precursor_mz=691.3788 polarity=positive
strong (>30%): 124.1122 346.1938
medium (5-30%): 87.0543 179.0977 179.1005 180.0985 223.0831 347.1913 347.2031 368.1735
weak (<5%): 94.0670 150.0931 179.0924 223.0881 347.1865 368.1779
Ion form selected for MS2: [2M+H]+. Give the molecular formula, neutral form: C19H24FN3O2. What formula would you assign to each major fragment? 223.0881 C11H12FN2O2+; 179.0977 C10H12FN2+; 124.1122 C8H14N+; 87.0543 C3H7N2O+. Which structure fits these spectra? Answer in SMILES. O=C(Cc1cccc(F)c1)NCCNC(=O)N1CC2CC=CCC2C1. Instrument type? Bruker timsTOF Pro 2. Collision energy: 40 eV. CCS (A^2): 261.6.
